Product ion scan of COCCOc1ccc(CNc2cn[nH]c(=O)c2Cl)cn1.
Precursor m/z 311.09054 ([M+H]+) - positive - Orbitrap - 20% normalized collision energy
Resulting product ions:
INTENSE (> 30 %): [59.04915 108.04442 146.01166 166.08637 311.09097]
MODERATE (5–30 %): [253.04898 279.06479]
FAINT (≤ 5 %): [135.06795 204.05366]
